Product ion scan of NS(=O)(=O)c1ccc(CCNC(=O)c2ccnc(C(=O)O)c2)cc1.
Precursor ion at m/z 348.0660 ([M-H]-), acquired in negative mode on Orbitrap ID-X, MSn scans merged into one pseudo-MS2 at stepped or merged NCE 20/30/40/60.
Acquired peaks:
61.9705 / 14.7
63.9624 / 26.9
64.9702 / 3.2
78.9733 / 100.0
79.9812 / 6.5
93.9603 / 2.1
106.0425 / 2.9
118.0663 / 6.6
121.0407 / 3.0
154.0094 / 27.0
165.0300 / 2.0
170.0277 / 48.1
182.0280 / 6.6
225.0340 / 4.2
304.0758 / 10.2
348.0656 / 18.5
